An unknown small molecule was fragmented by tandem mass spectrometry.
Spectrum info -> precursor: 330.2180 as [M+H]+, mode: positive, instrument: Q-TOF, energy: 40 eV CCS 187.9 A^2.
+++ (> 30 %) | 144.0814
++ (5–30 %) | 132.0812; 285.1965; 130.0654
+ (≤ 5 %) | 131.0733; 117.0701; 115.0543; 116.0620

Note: [M+H]+ assumed; M = 330.2180 - 1.0073 = 329.2107 Da.
Within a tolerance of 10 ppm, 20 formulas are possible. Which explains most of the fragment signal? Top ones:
C10H29FN7O2P +0.9 ppm, 78%
C19H27N3O2 +1.2 ppm, 100%
C9H25F2N9O2 +2.4 ppm, 78%
C15H23N9 +9.4 ppm, 91%
Unlike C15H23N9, C19H27N3O2 can explain m/z 285.1965, namely as C18H25N2O+.
The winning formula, C19H27N3O2, shows a +1.2 ppm deviation and RDBE 8.
The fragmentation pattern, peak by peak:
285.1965 C18H25N2O+, loss of formamide (or NH3 + CO) (CH3NO)
144.0814 C10H10N+, loss of C9H18N2O2
132.0812 C9H10N+, loss of C10H18N2O2
131.0733 C9H9N+, loss of C10H19N2O2
130.0654 C9H8N+, loss of C10H20N2O2
What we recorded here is 2-{[(cyclohexylmethyl)carbamoyl]methyl}-1,2,3,4-tetrahydroisoquinoline-3-carboxamide, with formula C19H27N3O2 and SMILES NC(=O)C1Cc2ccccc2CN1CC(=O)NCC1CCCCC1.
